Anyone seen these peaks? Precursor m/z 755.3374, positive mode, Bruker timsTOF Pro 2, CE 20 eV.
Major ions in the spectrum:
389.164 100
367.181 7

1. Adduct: [2M+Na]+
2. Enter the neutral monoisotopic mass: 366.1744
3. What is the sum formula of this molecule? C22H23FN2O2
